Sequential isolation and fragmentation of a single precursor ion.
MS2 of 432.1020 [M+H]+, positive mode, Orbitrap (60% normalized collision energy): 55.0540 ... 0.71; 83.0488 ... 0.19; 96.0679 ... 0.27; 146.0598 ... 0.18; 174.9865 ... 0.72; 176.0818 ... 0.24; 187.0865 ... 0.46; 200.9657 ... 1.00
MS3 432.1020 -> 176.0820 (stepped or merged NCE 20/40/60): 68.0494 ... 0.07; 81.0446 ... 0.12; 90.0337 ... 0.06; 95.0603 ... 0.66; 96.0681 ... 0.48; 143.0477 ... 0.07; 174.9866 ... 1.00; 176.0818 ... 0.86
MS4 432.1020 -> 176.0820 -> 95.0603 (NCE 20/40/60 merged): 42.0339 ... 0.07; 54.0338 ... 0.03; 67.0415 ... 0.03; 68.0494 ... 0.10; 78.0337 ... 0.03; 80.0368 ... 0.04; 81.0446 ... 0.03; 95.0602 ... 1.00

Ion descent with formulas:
C19H23BrN5O2+ -(C10H13BrN2O)-> C9H10N3O+ -(C4H3NO)-> C5H7N2+
FORMULA: C19H22BrN5O2
SMILES: CC(=NNC(=O)c1c(Br)c(C)nn1C)c1cccc(NC(=O)C2CCC2)c1
